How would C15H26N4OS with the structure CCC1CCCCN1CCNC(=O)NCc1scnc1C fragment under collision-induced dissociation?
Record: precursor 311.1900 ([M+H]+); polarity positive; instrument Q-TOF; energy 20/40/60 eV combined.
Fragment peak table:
major (30-100%): m/z 112.0225 [C5H6NS+] 198.0702 [C8H12N3OS+] 311.1908 [C15H27N4OS+]
moderate (5-30%): m/z 85.0119 87.0565 [C3H7N2O+] 140.1443 [C9H18N+] 157.1706 [C9H21N2+] 183.1499 [C10H19N2O+]
minor (0-5%): m/z 99.0562 [C4H7N2O+] 114.1286 [C7H16N+] 155.0280 [C6H7N2OS+]
CCS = 173.3
